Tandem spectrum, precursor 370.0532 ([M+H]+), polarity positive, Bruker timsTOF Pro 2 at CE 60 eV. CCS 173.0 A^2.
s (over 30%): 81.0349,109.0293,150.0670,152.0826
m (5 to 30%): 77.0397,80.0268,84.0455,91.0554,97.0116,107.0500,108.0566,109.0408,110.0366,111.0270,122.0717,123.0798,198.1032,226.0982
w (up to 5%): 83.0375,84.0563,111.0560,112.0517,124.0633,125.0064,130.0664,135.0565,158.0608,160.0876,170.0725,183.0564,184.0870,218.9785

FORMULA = C14H15N3O5S2
SMILES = C1Cn2c(nc(C)cc2=O)N1S(=O)(=O)c1ccccc1S(C)(=O)=O
